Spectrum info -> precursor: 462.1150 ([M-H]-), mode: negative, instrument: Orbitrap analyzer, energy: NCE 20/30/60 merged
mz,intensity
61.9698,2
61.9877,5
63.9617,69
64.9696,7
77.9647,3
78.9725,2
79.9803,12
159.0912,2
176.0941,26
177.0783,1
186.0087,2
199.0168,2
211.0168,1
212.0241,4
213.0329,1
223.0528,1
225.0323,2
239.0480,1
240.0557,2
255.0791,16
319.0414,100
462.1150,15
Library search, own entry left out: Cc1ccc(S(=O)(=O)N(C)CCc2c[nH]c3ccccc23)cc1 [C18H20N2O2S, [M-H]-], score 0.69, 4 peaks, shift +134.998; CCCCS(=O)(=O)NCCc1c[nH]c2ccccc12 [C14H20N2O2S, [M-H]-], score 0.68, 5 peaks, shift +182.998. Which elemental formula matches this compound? C21H25N3O5S2. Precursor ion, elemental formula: C21H24N3O5S2-. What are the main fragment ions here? 319.0414 C11H15N2O5S2-. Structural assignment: COc1ccc(N2CCCCS2(=O)=O)cc1S(=O)(=O)NCCc1c[nH]c2ccccc12.
